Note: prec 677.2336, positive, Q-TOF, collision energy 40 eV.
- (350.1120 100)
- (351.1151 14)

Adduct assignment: [2M+Na]+. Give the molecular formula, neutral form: C17H17N3O4.
